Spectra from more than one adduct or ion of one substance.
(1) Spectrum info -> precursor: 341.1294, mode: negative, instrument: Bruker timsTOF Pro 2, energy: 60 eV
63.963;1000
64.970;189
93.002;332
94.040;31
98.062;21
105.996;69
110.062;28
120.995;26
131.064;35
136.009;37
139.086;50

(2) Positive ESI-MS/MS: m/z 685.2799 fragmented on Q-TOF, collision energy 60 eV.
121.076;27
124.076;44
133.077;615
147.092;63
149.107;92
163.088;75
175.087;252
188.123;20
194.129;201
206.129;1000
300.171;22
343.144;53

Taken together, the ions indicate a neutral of 342.1367 from 341.1294 as [M-H]-, 342.1363 from 685.2799 as [2M+H]+.
Question: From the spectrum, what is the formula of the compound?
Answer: C14H22N4O4S
Question: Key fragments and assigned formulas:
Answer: from the [2M+H]+ precursor, 206.129 C11H16N3O+, 194.129 C10H16N3O+, 175.087 C10H11N2O+, 149.107 C9H13N2+, 133.077 C8H9N2+
Question: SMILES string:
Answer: CN1C(=O)CCC(CNS(=O)(=O)C2COC2)C1c1cnn(C)c1
